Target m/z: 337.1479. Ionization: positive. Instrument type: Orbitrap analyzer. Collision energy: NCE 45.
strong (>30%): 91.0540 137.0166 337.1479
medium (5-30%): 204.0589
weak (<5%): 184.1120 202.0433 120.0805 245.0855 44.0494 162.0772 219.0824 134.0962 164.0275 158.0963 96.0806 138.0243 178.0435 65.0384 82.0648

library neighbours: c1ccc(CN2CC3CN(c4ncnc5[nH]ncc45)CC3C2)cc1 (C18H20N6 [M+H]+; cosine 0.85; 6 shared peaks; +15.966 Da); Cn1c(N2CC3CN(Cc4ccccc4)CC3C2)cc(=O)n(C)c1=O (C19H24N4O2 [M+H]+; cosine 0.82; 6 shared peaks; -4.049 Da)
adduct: [M+H]+
formula: C19H20N4S
fragments: 245.0855 C12H13N4S+, 204.0589 C10H10N3S+, 202.0433 C10H8N3S+, 184.1120 C13H14N+, 137.0166 C6H5N2S+, 120.0805 C8H10N+, 91.0540 C7H7+
smiles: c1ccc(CN2CC3CN(c4nc5cnccc5s4)CC3C2)cc1
